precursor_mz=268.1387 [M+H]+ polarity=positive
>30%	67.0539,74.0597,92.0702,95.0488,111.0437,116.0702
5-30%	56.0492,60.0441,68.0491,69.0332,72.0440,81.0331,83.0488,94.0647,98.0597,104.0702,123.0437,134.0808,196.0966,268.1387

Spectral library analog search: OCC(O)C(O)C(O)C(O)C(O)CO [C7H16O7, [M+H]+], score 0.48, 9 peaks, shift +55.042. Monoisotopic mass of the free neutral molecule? 267.1318. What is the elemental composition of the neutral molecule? C10H21NO7. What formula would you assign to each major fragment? 134.0808 C5H12NO3+; 123.0437 C7H7O2+; 116.0702 C5H10NO2+; 111.0437 C6H7O2+; 98.0597 C5H8NO+; 92.0702 C3H10NO2+; 74.0597 C3H8NO+; 72.0440 C3H6NO+. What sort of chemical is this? Alcohols and polyols. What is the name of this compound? voglibose. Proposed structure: OCC(CO)NC1CC(O)(CO)C(O)C(O)C1O. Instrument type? Orbitrap ID-X. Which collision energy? 45% (normalized).
